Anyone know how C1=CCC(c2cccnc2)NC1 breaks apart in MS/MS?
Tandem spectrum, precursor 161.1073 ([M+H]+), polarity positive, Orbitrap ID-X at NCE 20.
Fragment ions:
|MZ|Height|
|:-:|:-:|
|107.0602|25|
|118.0650|3|
|144.0808|100|
|161.1075|28|
